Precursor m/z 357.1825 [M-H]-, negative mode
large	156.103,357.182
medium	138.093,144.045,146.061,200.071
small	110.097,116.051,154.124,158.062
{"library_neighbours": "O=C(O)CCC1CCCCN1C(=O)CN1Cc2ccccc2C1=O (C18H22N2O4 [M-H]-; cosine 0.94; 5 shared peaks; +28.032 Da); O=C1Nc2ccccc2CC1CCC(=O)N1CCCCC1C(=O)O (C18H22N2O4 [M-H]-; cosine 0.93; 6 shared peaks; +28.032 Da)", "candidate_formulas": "C20H32ClFS (+0.1 ppm), C13H32ClN4O3P (-0.8 ppm), C20H26N2O4 (+1.4 ppm), C23H25F3 (-3.0 ppm), C25H26O2 (-9.8 ppm); 54 CHNOPSFCl formulas within 10 ppm", "formula": "C20H26N2O4", "precursor_ion": "C20H25N2O4-", "fragments": "200.071 C12H10NO2-; 156.103 C8H14NO2-; 144.045 C9H6NO-", "smiles": "O=C(O)CCC1CCCCN1C(=O)CCC1Cc2ccccc2NC1=O", "instrument": "Bruker timsTOF Pro 2", "collision_energy": "20/40/60 eV combined", "ccs": "193.5"}
